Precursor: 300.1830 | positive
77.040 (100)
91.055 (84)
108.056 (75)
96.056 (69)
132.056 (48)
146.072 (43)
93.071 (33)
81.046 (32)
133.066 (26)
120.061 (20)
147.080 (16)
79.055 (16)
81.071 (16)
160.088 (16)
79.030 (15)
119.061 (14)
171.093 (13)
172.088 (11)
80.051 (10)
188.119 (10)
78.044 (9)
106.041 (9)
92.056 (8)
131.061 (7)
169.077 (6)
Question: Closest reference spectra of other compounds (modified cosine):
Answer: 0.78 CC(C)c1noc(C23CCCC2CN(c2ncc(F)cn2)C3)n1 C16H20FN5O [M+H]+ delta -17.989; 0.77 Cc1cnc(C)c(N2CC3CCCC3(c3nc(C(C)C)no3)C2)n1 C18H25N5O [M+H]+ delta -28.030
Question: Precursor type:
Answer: [M+H]+
Question: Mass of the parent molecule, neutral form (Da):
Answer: 299.1746
Question: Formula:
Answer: C16H21N5O
Question: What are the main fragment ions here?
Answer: 146.072 C8H8N3+, 132.056 C7H6N3+, 108.056 C5H6N3+, 96.056 C4H6N3+, 91.055 C7H7+
Question: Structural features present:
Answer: pyrrolidine
Question: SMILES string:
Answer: CC(C)c1noc(C23CCCC2CN(c2cccnn2)C3)n1
Question: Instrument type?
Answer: Bruker timsTOF Pro 2
Question: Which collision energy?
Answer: 60 eV
Question: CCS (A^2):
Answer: 171.7
